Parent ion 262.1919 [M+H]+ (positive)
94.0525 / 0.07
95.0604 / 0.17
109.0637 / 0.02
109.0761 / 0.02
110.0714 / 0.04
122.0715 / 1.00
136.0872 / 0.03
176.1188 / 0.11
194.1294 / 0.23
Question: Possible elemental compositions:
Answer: C15H23N3O (+2.0 ppm), C12H24FN3O2 (-2.4 ppm), C13H28NO2P (-4.4 ppm), C8H20FN9 (+7.9 ppm); 5 CHNOPSFCl formulas within 10 ppm
Question: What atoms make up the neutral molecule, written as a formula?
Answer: C15H23N3O
Question: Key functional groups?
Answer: piperidine, pyrimidine
Question: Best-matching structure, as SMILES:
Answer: O(C1CCCC1)C1CCN(c2cc(C)ncn2)CC1
Question: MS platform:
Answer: Bruker timsTOF Pro 2
Question: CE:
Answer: 60 eV
Question: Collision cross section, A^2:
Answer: 167.6
